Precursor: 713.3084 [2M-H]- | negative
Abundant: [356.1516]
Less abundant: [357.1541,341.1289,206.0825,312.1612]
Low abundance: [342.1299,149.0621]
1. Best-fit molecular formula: C20H23NO5
2. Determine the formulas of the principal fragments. 356.1516 C20H22NO5-; 312.1612 C19H22NO3-; 206.0825 C11H12NO3-
3. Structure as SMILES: c1cc(OC)c(C(C)NC(=O)CCc2ccc(C(=O)O)cc2)cc1OC
4. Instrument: Bruker timsTOF Pro 2
5. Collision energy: 40 eV
6. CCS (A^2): 264.1
